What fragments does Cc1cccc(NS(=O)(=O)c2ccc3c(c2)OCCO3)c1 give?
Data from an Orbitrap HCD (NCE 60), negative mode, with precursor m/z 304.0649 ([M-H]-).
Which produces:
**Tall** 156.081, 184.076, 212.071
**Medium** 95.013, 105.058, 106.066, 133.051, 185.060
